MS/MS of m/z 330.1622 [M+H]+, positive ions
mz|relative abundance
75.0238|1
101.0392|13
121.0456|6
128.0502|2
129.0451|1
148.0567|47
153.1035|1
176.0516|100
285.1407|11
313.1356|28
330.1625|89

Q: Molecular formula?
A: C18H20FN3O2
Q: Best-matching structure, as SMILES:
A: NC(=O)C12CCCC1CN(Cc1ccc(-c3ncco3)cc1F)C2
Q: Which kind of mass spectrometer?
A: Bruker timsTOF Pro 2
Q: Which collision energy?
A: stepped 20/40/60 eV
Q: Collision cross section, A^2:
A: 178.0
